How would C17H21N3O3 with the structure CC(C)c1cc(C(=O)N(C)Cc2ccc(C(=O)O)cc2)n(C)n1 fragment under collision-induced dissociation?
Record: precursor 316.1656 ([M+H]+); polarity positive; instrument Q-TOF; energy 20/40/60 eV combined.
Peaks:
strong (>30%): 316.1665 [C17H22N3O3+] 135.0448 [C8H7O2+] 107.0497 [C7H7O+]
medium (5-30%): 298.1552 [C17H20N3O2+] 146.0607 [C9H8NO+] 77.0391 [C6H5+]
weak (<5%): 151.0869 [C8H11N2O+] 256.1084 [C14H14N3O2+]
